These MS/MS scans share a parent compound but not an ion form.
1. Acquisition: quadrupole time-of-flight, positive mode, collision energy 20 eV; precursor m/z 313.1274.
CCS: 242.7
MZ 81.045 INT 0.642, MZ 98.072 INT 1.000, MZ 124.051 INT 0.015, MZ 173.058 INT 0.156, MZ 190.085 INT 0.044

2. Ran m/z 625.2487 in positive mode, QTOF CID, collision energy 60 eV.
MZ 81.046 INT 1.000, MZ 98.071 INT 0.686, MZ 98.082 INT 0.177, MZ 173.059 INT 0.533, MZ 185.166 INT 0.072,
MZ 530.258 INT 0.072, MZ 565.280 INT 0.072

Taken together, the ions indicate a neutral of 312.1201 from 313.1274 as [M+H]+; 312.1207 from 625.2487 as [2M+H]+.
Write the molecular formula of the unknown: C14H15F3N4O. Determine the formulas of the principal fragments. from the [M+H]+ precursor, 190.085 C9H11F3N+, 173.058 C9H8F3+, 98.072 C4H8N3+, 81.045 C4H5N2+. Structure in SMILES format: Cc1cc(C(F)(F)F)ccc1CNC(=O)NCc1cc[nH]n1.
